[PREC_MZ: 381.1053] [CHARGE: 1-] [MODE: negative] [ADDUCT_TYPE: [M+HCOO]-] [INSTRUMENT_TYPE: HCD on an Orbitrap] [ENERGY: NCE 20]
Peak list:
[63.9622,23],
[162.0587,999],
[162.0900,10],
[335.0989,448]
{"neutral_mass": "336.1068", "formula": "C12H18F2N4O3S", "precursor_ion": "C13H19F2N4O5S-", "fragments": "335.0989 C12H17F2N4O3S-; 162.0587 C6H12NO2S-", "neutral_losses": "CH2O2 (formic acid from the adduct) to 335.0989", "rdbe": "5", "groups": "sulfone; urea; pyrazole", "smiles": "CC1CCN(C(=O)Nc2cnn(CC(F)F)c2)CCS1(=O)=O", "name": "N-[1-(2,2-difluoroethyl)-1H-pyrazol-4-yl]-7-methyl-1,1-dioxo-1lambda6,4-thiazepane-4-carboxamide"}
